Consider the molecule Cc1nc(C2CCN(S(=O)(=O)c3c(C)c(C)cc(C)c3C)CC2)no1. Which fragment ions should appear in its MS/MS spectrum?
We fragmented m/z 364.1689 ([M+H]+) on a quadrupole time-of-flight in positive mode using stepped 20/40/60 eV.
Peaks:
m/z	77.039	79.054	80.050	82.065	91.055	93.070	105.070	107.061	108.068	112.022	115.055	117.070	118.078	124.088	131.086	133.102	166.098	230.059	322.159	364.169
relative abundance	4	3	4	9	10	3	21	2	7	5	4	7	6	6	4	100	10	7	5	30
Collision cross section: 181.0
